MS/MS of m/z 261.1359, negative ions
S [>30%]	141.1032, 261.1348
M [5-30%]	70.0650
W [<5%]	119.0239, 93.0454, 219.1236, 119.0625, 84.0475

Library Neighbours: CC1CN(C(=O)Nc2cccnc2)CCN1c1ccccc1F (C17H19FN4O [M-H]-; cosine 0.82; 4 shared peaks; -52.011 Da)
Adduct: [M-H]-
Formula: C13H18N4O2
Fragments: 141.1032 C7H13N2O-, 119.0239 C6H3N2O-, 70.0650 C4H8N-
Groups: amide, urea, pyridine
Smiles: CC(=O)N1CCCN(C(=O)Nc2cccnc2)CC1
Instrument: Bruker timsTOF Pro 2
Collision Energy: stepped 20/40/60 eV
Ccs: 161.7
